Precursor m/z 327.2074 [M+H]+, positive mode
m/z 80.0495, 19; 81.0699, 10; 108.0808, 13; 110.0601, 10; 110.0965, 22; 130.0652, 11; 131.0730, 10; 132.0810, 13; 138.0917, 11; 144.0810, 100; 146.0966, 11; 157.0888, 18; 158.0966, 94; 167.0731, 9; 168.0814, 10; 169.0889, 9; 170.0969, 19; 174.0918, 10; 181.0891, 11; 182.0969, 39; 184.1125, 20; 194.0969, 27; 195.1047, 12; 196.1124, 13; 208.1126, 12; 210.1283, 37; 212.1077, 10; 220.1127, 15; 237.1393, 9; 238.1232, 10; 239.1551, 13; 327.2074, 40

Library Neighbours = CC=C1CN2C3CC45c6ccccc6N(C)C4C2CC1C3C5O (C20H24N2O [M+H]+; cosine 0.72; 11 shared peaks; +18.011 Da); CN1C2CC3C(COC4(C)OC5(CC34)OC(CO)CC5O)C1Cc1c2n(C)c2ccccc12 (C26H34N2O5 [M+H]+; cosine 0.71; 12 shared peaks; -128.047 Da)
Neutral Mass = 326.1994
Formula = C20H26N2O2
Fragments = 210.1283 C15H16N+; 194.0969 C14H12N+; 184.1125 C13H14N+; 182.0969 C13H12N+; 170.0969 C12H12N+; 158.0966 C11H12N+; 157.0888 C11H11N+; 144.0810 C10H10N+
Name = Aritmina
Smiles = CCC1C2CC3C4N(C)c5ccccc5C45CC(C2C5O)N3C1O
Main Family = Apocynaceae
Instrument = Orbitrap ID-X
Collision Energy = 60% (normalized)
